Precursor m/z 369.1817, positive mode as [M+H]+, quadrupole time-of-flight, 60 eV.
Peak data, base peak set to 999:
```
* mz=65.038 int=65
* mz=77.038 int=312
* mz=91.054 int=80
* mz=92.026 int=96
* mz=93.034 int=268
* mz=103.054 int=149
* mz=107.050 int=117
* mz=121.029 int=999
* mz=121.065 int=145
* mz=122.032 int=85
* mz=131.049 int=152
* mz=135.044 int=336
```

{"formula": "C21H24N2O4", "smiles": "CCOc1ccccc1C(=O)N1CCN(C(=O)c2ccc(OC)cc2)CC1"}
